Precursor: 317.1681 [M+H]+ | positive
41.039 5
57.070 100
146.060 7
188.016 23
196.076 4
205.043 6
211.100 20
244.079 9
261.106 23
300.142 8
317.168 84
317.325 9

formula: C18H24N2OS
class: Benzene and substituted derivatives / Phenylpropanes
smiles: CC(C)(C)c1cc(C=C(C#N)C(N)=S)cc(C(C)(C)C)c1O
name: Tyrphostin AG 879
instrument: Orbitrap ID-X
collision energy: merged NCE 20/45/60
